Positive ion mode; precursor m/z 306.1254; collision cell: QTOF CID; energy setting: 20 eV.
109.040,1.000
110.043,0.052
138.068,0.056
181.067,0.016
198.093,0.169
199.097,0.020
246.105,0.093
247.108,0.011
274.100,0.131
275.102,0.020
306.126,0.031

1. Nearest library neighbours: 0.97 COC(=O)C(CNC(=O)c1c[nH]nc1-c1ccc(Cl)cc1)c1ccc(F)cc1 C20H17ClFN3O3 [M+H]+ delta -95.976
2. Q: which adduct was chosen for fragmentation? [M+H]+
3. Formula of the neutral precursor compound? C15H16FN3O3
4. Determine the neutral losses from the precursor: CH4O (methanol) to 274.100
5. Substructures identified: ester, amide, methoxy, benzene ring, pyrazole, aryl fluoride
6. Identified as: methyl 2-(4-fluorophenyl)-3-[(5-methyl-1H-pyrazol-4-yl)formamido]propanoate
7. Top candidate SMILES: COC(=O)C(CNC(=O)c1cn[nH]c1C)c1ccc(F)cc1
